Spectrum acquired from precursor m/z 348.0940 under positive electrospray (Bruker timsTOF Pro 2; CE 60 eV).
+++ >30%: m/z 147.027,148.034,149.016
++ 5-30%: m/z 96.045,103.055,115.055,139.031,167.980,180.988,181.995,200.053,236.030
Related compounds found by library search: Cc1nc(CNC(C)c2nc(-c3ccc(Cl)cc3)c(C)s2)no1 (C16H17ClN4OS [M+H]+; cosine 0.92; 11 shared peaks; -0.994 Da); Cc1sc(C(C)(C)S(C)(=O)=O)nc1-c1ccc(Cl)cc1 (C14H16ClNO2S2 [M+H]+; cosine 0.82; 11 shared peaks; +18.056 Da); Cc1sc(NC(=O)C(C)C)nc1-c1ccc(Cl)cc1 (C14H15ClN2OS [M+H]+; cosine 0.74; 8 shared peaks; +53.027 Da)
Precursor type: [M+H]+
Formulas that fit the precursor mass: C15H17N5OS2 (-2.1 ppm), C17H18ClN3OS (+2.3 ppm), C15H20ClFNO3P (+4.0 ppm), C13H24Cl2FNO2S (-6.2 ppm); 85 CHNOPSFCl formulas within 10 ppm
Best-fit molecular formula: C17H18ClN3OS
Fragmentation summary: 236.030 C12H11ClNS+, 200.053 C12H10NS+, 96.045 C5H6NO+
Structure, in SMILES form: N(Cc1ncc(C)o1)C(C)c1nc(-c2ccc(Cl)cc2)c(C)s1
